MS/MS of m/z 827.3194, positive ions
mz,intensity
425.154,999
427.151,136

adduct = [2M+Na]+
formula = C18H30N2O4S2
precursor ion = C36H60N4NaO8S4+
instrument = Bruker timsTOF Pro 2
collision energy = 40 eV
ccs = 290.3
